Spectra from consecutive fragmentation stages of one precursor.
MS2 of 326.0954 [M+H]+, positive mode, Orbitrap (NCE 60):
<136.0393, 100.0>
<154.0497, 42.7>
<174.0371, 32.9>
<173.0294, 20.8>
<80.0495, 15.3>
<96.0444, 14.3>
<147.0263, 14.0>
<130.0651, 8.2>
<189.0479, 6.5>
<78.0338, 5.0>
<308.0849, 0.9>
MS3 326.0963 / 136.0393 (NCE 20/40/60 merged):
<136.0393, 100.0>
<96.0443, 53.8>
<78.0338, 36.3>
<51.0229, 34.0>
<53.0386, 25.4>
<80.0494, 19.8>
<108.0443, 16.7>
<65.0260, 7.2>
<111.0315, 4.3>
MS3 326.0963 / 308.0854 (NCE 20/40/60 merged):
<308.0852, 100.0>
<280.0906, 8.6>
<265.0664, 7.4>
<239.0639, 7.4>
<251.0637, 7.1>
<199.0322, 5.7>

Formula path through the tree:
C17H16N3O2S+, minus C10H10N2S gives C7H6NO2+
C17H16N3O2S+, minus H2O gives C17H14N3OS+
What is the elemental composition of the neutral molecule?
C17H15N3O2S
Structural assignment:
COc1ncccc1C(=O)NCc1cncc(-c2ccsc2)c1
